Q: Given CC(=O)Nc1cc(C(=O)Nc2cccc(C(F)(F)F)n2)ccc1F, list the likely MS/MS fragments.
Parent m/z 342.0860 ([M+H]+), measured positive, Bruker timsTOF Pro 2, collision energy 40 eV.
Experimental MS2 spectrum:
- 110.0404[0.280] "C6H5FN+"
- 138.0357[0.239]
- 146.0221[0.129]
- 152.0515[0.143]
- 160.0416[0.048]
- 161.0519[0.073]
- 180.0464[1.000] "C9H7FNO2+"
- 324.0759[0.051] "C15H10F4N3O+"
